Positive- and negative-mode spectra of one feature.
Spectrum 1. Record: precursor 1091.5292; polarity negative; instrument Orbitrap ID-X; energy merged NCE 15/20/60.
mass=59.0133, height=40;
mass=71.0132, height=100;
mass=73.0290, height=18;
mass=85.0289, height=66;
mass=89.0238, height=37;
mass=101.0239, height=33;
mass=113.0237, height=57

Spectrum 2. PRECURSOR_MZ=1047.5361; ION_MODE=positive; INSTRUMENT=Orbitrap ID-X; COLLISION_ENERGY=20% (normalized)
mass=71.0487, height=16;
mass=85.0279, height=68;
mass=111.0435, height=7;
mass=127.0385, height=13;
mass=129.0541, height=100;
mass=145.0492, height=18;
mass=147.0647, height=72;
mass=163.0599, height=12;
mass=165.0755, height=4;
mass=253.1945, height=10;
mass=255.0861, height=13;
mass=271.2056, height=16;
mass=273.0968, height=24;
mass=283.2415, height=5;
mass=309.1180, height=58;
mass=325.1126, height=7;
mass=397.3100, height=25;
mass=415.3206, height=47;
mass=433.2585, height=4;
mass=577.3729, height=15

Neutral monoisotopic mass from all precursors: 1046.5310 from 1091.5292 as [M+HCOO]-; 1046.5288 from 1047.5361 as [M+H]+.
{"formula": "C51H82O22", "fragments": "from the [M+HCOO]- precursor, 113.0237 C5H5O3-; 89.0238 C3H5O3-; 85.0289 C4H5O2-; 71.0132 C3H3O2-; 59.0133 C2H3O2-", "class": "Lipids and lipid-like molecules > Steroids and steroid derivatives", "np_class": "Terpenoids / Steroids", "smiles": "CC1CCC2(OC1)OC1CC3C4CC=C5CC(OC6OC(CO)C(OC7OC(CO)C(O)C(OC8OC(CO)C(O)C(O)C8O)C7O)C(O)C6OC6OC(C)C(O)C(O)C6O)CCC5(C)C4CCC3(C)C1C2C"}
